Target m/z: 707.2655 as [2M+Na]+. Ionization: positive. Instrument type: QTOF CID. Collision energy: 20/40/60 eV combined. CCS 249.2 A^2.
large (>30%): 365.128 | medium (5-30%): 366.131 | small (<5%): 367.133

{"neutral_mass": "342.1380", "formula": "C19H19FN2O3", "precursor_ion": "C38H38F2N4NaO6+"}
